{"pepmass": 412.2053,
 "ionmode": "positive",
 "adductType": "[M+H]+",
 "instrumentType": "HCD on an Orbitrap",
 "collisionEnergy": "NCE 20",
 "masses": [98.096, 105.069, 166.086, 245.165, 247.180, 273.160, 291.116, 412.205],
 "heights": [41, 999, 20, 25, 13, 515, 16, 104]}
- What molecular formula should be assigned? C23H29N3O2S
- Deduce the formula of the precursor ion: C23H30N3O2S+
- Putative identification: 3-METHYL-N3-[(4-METHYLPHENYL)METHYL]-N1-[3-(METHYLSULFANYL)PHENYL]PIPERIDINE-1,3-DICARBOXAMIDE
- Inferred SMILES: CSc1cccc(NC(=O)N2CCCC(C)(C(=O)NCc3ccc(C)cc3)C2)c1
